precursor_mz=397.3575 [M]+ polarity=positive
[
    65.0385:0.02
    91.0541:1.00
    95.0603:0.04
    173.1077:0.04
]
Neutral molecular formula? C27H45N2+
Marker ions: 91.0541 = benzyl/tropylium
What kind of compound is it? Imidazoles
Give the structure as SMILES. CCCCCCCCCCCCCCCCn1cc[n+](Cc2ccccc2)c1C
Instrument: Orbitrap ID-X
Energy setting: NCE 60%
